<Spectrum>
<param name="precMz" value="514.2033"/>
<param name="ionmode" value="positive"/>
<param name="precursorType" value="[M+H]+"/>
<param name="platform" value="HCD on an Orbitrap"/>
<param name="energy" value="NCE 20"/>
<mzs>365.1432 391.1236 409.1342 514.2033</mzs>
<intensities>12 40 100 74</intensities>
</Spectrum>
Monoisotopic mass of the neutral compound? 513.1947. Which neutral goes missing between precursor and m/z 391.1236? C6H9N3. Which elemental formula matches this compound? C27H27N7O2S. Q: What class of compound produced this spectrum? Diazanaphthalenes / Naphthyridines. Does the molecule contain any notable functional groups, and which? amide; tertiary amine; benzene ring; pyridine; thiazole. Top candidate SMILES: Cc1cnc(CNC(=O)c2c(=O)c3ccc(N4CCCN(C)CC4)nc3n3c2sc2ccccc23)cn1.
